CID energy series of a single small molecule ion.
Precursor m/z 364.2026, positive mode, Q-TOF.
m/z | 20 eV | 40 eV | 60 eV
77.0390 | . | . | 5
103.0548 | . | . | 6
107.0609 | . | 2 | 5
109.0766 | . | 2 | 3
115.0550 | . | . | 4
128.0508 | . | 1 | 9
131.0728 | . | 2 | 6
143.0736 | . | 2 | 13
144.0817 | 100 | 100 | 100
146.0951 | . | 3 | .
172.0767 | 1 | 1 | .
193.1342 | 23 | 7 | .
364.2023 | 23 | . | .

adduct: [M+H]+
fragments: 193.1342 C11H17N2O+; 144.0817 C10H10N+; 143.0736 C10H9N+
formula: C22H25N3O2
smiles: CC(C)CC(=O)Nc1ccc(NC(=O)Cc2cn(C)c3ccccc23)cc1
